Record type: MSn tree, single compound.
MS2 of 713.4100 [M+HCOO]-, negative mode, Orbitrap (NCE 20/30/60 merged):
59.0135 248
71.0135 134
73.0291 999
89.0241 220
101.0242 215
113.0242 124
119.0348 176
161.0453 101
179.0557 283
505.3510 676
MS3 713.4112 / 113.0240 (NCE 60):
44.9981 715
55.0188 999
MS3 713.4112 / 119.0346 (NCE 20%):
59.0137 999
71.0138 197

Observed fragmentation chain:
C37H61O13-, minus C32H56O10 gives C5H5O3-
C37H61O13-, minus C33H54O9 gives C4H7O4-
Chemical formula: C36H60O11
What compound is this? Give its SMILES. CC(CCC(O)C(C)(C)O)C1CCC2(C)C3CCC4C(C)(C(=O)OC5OC(CO)C(O)C(O)C5O)C(O)CC(O)C45CC35CCC12C
